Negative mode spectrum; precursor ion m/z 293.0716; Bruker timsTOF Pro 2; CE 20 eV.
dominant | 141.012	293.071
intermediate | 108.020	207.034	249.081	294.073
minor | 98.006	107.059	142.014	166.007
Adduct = [M-H]-
Formula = C12H14N4O3S
Fragments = 249.081 C11H13N4OS-; 207.034 C8H7N4OS-; 141.012 C5H5N2OS-; 108.020 C4H2N3O-; 98.006 C4H4NS-
Groups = carboxylic acid, amide, pyrazole, thiazole
Smiles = Cc1ncsc1C(=O)Nc1ccn(C(C)(C)C(=O)O)n1
Name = 2-methyl-2-[3-(4-methyl-1,3-thiazole-5-amido)-1H-pyrazol-1-yl]propanoic acid
